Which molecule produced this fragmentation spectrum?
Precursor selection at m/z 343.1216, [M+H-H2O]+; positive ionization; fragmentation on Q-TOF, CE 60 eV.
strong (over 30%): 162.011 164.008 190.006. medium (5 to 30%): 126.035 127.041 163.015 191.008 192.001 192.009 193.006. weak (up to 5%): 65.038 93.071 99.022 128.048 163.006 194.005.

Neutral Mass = 360.1241
Formula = C19H21ClN2O3
Name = 3-[1-(5-chloroquinoline-8-carbonyl)pyrrolidin-2-yl]oxan-4-ol
Smiles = O=C(c1ccc(Cl)c2cccnc12)N1CCCC1C1COCCC1O
